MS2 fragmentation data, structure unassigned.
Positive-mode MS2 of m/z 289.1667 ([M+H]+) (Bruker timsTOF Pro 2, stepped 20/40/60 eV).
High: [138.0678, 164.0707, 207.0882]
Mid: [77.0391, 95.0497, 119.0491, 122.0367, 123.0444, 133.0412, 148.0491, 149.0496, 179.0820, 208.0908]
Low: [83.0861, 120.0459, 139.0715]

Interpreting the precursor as [M+H]+ gives M = 289.1667 - 1.0073, i.e. 288.1594 Da.
Mass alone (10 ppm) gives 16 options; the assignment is C15H20N4O2, error +2.8 ppm, RDBE 8.
Which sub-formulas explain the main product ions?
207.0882 C9H11N4O2+, loss of C6H10
123.0444 C7H7O2+, loss of C8H14N4
119.0491 C8H7O+, loss of C7H14N4O
95.0497 C6H7O+, loss of C9H14N4O
77.0391 C6H5+, loss of C9H16N4O2; phenyl
Output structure COc1ccc(-c2nnn(CC3(C)CCC3)n2)cc1OC, formula C15H20N4O2.
